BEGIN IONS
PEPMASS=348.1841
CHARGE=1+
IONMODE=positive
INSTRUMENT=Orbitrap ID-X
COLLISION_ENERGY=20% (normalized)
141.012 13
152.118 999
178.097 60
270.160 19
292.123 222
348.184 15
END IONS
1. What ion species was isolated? [M+H]+
2. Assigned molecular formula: C17H25N5OS
3. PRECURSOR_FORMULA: C17H26N5OS+
4. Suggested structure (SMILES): CC(C)(C)n1cncc1C1CCCN(C(=O)NCc2nccs2)C1
